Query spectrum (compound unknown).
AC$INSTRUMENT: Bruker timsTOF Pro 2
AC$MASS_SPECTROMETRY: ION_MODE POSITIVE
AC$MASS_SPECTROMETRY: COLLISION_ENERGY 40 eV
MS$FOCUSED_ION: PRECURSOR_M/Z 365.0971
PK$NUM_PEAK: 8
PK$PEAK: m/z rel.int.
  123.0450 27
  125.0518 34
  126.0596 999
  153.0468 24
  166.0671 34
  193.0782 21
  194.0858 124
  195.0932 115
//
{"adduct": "[M+H]+", "formula": "C17H17FN2O4S", "smiles": "Cc1ccc(O)c(S(=O)(=O)Nc2ccc(F)c(NC(=O)C3CC3)c2)c1", "name": "N-[2-fluoro-5-(2-hydroxy-5-methylbenzenesulfonamido)phenyl]cyclopropanecarboxamide"}
